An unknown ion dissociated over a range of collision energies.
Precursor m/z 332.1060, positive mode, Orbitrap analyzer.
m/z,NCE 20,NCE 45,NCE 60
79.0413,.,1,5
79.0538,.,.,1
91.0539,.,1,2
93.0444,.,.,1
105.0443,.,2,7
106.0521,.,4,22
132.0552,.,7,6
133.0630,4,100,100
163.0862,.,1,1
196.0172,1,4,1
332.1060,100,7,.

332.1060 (C16H18N3O3S+) rules the low-energy spectrum, and 133.0630 (C7H7N3+) rules the high-energy one.
Question: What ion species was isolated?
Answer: [M+H]+
Question: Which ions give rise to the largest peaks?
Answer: 133.0630 C7H7N3+
Question: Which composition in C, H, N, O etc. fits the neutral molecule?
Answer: C16H17N3O3S
Question: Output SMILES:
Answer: CCOc1ccc(S(=O)(=O)Nc2ccn3nccc3c2)cc1C
